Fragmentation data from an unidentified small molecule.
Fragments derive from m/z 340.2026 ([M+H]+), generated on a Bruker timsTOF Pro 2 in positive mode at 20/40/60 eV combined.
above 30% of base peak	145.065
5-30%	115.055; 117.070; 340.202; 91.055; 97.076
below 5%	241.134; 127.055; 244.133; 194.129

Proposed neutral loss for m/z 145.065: C10H17N3O. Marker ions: 91.055 = benzyl/tropylium. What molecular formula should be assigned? C20H25N3O2. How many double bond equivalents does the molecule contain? 10. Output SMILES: COC1CC(c2nc(C)c(C)[nH]2)N(CC2=Cc3ccccc3OC2)C1. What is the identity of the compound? 2-[(2S,4R)-1-[(2H-chromen-3-yl)methyl]-4-methoxypyrrolidin-2-yl]-4,5-dimethyl-1H-imidazole.
